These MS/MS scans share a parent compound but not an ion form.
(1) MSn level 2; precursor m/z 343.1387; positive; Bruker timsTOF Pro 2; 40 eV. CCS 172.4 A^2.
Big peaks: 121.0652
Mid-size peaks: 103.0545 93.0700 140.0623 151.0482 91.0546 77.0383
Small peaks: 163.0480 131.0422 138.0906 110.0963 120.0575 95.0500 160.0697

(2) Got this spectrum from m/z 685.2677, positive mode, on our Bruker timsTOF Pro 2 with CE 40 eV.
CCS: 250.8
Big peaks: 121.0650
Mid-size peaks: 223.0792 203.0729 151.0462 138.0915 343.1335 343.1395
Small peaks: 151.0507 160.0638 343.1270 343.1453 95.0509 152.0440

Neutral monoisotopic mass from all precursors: 342.1314 from 343.1387 as [M+H]+, 342.1302 from 685.2677 as [2M+H]+.
Formula: C15H17F3N4O2
Write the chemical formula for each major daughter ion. from the [2M+H]+ precursor, 223.0792 C10H9F2N4+, 151.0507 C7H7N2O2+, 138.0915 C8H12NO+, 121.0650 C8H9O+
Give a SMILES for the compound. Cn1cc(CNC(=O)NC2CCCc3occc32)c(C(F)(F)F)n1
Name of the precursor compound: 3-{[1-methyl-3-(trifluoromethyl)-1H-pyrazol-4-yl]methyl}-1-(4,5,6,7-tetrahydro-1-benzofuran-4-yl)urea
